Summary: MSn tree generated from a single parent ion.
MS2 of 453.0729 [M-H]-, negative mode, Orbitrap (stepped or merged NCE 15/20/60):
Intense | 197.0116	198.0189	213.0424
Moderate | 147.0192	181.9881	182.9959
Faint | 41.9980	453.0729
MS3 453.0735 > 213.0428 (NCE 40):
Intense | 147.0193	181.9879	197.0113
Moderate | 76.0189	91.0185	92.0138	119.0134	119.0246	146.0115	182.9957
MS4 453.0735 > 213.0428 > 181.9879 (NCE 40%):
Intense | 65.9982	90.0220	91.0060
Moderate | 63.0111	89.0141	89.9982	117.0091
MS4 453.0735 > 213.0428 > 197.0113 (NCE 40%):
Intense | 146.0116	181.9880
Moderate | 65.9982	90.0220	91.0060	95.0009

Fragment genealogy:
C19H19Cl2N4O5- -(C10H9ClN2O3)-> C9H10ClN2O2- -(C2H7)-> C7H3ClN2O2-
C19H19Cl2N4O5- -(C10H9ClN2O3)-> C9H10ClN2O2- -(CH4)-> C8H6ClN2O2-
- Elemental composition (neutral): C19H20Cl2N4O5
- Structure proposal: COc1cc(C=NNC(=O)NN=Cc2cc(Cl)c(OC)c(OC)c2)cc(Cl)c1OC
